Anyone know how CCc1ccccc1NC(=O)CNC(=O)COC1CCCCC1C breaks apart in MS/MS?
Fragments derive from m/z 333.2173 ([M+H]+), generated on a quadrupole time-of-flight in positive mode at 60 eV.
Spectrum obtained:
77.0388|156 C6H5+,79.0544|196 C6H7+,88.0387|66 C3H6NO2+,93.0577|183 C6H7N+,94.0654|268 C6H8N+,97.1026|31 C7H13+,103.0508|31 C3H7N2O2+,103.0550|141 C8H7+,105.0704|394 C8H9+,106.0648|172 C7H8N+,117.0577|31 C8H7N+,119.0716|66,120.0782|62,120.0822|124 C8H10N+,122.0967|999 C8H12N+,133.0524|24 C8H7NO+
Collision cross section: 186.1
